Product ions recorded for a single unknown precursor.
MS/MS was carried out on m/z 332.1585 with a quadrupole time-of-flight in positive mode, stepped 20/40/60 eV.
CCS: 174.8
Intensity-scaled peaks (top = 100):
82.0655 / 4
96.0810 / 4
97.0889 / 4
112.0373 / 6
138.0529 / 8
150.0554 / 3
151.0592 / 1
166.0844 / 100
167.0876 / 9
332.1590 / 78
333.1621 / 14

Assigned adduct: [M+H]+. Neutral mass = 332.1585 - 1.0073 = 331.1512 Da.
With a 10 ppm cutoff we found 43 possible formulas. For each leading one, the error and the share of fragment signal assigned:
C10H18FN9O3 -1.3 ppm, 91%
C15H20F3N3O2 +1.4 ppm, 91%
C13H17N9O2 +2.1 ppm, 91%
No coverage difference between C15H20F3N3O2 and C13H17N9O2 was observed; formula = C15H20F3N3O2 (+1.4 ppm, RDBE 6).
Given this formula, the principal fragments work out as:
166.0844 C7H11F3N+, loss of C8H10N2O2
138.0529 C5H7F3N+, loss of C10H14N2O2
112.0373 C3H5F3N+, loss of C12H16N2O2
97.0889 C6H11N+, loss of C9H10F3N2O2
96.0810 C6H10N+, loss of C9H11F3N2O2
Possible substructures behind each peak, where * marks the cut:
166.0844 *C1CCC(C(F)(F)F)N(C)C1
112.0373 *C(N(*)C)C(F)(F)F
97.0889 *C1CCC(*)N(C)C1
96.0810 *C1CCC(*)N(C)C1
The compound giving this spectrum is 2-cyclobutyl-N-[1-methyl-6-(trifluoromethyl)piperidin-3-yl]-1,3-oxazole-4-carboxamide, C15H20F3N3O2, SMILES C1CC(c2nc(C(=O)NC3CCC(C(F)(F)F)N(C)C3)co2)C1.
